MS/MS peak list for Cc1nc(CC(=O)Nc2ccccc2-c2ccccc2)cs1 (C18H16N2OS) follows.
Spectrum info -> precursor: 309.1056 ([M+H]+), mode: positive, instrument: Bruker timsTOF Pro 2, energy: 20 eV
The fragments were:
[112.022, 97] = C5H6NS+
[140.017, 95] = C6H6NOS+
[170.097, 42] = C12H12N+
[196.076, 16] = C13H10NO+
[217.089, 2]
[250.068, 3]
[291.095, 60] = C18H15N2S+
[309.106, 100] = C18H17N2OS+
